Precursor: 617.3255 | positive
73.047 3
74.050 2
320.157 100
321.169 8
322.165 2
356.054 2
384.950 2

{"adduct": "[2M+Na]+", "formula": "C14H23N3O4", "fragments": "320.157 C14H23N3NaO4+", "groups": "amide; lactam; morpholine", "smiles": "CC1C(=O)NCCCN1C(=O)CCC(=O)N1CCOCC1", "instrument": "Bruker timsTOF Pro 2", "collision_energy": "60 eV", "ccs": "228.0"}
